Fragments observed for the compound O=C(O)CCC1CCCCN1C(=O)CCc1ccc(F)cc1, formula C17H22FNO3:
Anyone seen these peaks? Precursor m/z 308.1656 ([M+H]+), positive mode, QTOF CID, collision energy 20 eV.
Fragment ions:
m/z 308.167 | RelativeIntensity 26 | id C17H23FNO3+
m/z 158.119 | RelativeIntensity 42 | id C8H16NO2+
m/z 140.108 | RelativeIntensity 100 | id C8H14NO+
m/z 123.061 | RelativeIntensity 4 | id C8H8F+
